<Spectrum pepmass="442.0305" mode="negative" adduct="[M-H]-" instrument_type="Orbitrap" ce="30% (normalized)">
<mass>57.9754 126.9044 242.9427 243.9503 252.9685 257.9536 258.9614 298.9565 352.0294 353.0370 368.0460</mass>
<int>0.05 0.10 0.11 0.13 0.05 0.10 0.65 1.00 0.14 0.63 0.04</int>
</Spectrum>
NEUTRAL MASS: 443.0374
FRAGMENTS: 298.9565 C10H5Cl2N4OS-, 258.9614 C8H5Cl2N4S-, 243.9503 C8H4Cl2N3S-
FORMULA: C20H15Cl2N5OS
SMILES: Nn1c(SCC(=O)Nc2ccc3ccccc3c2)nnc1-c1ccc(Cl)c(Cl)c1
